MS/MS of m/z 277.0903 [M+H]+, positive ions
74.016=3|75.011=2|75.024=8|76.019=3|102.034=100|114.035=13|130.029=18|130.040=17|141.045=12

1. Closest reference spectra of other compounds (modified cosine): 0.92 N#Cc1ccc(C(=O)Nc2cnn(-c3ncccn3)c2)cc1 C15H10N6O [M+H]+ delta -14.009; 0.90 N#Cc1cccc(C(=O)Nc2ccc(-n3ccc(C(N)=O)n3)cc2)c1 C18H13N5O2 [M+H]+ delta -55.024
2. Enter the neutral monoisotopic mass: 276.0823
3. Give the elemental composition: C13H10F2N4O
4. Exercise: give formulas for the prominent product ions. 130.029 C8H4NO+, 102.034 C7H4N+
5. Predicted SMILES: Cn1ncc(NC(=O)c2ccc(C#N)cc2)c1C(F)F
6. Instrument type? Bruker timsTOF Pro 2
7. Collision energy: 60 eV
